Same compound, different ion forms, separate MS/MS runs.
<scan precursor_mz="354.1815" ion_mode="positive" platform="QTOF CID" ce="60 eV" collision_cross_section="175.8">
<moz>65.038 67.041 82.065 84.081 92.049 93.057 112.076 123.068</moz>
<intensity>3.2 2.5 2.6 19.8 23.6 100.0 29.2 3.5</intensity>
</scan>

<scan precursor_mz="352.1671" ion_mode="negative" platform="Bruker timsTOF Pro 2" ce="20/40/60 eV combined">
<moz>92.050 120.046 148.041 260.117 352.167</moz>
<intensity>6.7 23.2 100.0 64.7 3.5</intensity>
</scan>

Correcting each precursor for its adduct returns 353.1742 from 354.1815 as [M+H]+; 353.1744 from 352.1671 as [M-H]-.
Chemical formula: C20H23N3O3. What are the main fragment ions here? from the [M+H]+ precursor, 123.068 C7H9NO+; 112.076 C6H10NO+; 93.057 C6H7N+; 92.049 C6H6N+; 84.081 C5H10N+. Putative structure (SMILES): Cc1cc(OCc2cccnc2)ccc1NC(=O)C1CCCC(=O)N1C.
